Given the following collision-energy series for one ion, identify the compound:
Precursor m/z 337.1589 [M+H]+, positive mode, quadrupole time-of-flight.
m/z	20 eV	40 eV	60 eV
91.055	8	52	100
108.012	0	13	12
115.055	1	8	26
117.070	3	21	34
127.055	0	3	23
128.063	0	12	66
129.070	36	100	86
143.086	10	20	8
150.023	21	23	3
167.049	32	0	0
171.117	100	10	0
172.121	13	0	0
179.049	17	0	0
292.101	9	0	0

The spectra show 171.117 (C13H15+) as the strongest signal at low energy, with 91.055 (C7H7+) taking its place at high energy.
Top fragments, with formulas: 171.117 C13H15+; 167.049 C12H7O+; 150.023 C4H8NO3S+; 143.086 C11H11+; 129.070 C10H9+; 128.063 C10H8+; 127.055 C10H7+; 117.070 C9H9+. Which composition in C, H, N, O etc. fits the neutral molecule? C17H24N2O3S. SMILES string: CN(C)S(=O)(=O)CC(=O)N1CC2CCCCC21c1ccccc1.
